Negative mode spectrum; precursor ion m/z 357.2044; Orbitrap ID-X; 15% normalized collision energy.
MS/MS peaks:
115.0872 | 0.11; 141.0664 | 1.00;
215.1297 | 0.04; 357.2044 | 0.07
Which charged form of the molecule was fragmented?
[M-H]-
So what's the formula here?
C18H26N6O2
Which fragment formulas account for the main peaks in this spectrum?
215.1297 C12H15N4-; 141.0664 C6H9N2O2-; 115.0872 C5H11N2O-
What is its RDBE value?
9
Structural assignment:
C(CCC)(NC(=O)Nc1cnn(-c2cc(C)ccn2)c1CCC)C(N)=O
